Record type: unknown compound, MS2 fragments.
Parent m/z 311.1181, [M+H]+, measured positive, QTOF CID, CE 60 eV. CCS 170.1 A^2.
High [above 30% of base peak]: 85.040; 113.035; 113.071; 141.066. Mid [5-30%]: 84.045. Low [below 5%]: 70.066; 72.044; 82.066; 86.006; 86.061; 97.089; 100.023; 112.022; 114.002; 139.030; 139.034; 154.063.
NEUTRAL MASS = 310.1100
PRECURSOR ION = C13H19N4O3S+
FRAGMENTS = 141.066 C6H9N2O2+, 113.071 C5H9N2O+, 113.035 C4H5N2O2+, 85.040 C3H5N2O+, 84.045 C4H6NO+
FORMULA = C13H18N4O3S
RDBE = 7
GROUPS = imide, tertiary amine, urea, morpholine, thiazole
SMILES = O=C1CNC(=O)N1CCCN1CCOC(c2nccs2)C1
NAME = 3-{3-[2-(1,3-thiazol-2-yl)morpholin-4-yl]propyl}imidazolidine-2,4-dione
